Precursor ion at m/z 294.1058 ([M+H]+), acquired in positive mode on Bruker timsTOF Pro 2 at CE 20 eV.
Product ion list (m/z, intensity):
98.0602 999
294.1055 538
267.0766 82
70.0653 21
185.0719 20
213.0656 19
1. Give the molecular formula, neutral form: C14H13F2N3O2
2. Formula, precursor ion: C14H14F2N3O2+
3. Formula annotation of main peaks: 98.0602 C5H8NO+
4. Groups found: amide; lactam; nitrile; benzene ring; aryl fluoride
5. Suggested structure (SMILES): c1(C#N)c(F)cc(CNC(=O)C2CCCC(=O)N2)cc1F
6. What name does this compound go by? N-[(4-cyano-3,5-difluorophenyl)methyl]-6-oxopiperidine-2-carboxamide
